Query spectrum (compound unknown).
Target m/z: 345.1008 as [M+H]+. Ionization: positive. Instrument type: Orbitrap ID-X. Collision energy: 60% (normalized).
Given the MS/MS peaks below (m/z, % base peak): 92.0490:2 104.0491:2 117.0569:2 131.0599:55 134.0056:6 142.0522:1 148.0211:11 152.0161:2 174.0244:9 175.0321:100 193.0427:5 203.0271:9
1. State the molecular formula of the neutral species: C16H16N4O3S
2. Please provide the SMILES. CCN(C(=O)c1cccc(Nc2nccs2)c1)C1CC(=O)NC1=O
